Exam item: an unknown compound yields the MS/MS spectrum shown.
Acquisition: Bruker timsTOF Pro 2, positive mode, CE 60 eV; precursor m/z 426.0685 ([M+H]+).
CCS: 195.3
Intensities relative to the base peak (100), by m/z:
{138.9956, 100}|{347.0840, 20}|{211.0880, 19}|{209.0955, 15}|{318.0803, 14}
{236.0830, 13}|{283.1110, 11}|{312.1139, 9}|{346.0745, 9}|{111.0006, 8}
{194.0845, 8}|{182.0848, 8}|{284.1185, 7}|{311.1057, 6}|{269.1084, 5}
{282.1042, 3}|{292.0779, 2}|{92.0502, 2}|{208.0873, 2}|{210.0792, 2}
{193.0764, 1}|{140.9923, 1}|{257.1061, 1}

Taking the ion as [M+H]+, the neutral mass is 426.0685 - 1.0073 = 425.0612 Da.
Taking C21H16ClN3O3S from the 266 candidates at 10 ppm (+2.7 ppm error, RDBE 15).
Fragment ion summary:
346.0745 C20H13ClN3O+, loss of CH4O2S
318.0803 C19H13ClN3+, loss of C2H4O3S
312.1139 C20H14N3O+, loss of CH3ClO2S
311.1057 C20H13N3O+, loss of CH4ClO2S
284.1185 C19H14N3+, loss of C2H3ClO3S
Confirmed: CS(=O)(=O)c1ccc(Cl)c(C(=O)Nc2ccc(-c3nc4ccccc4[nH]3)cc2)c1 (C21H16ClN3O3S).
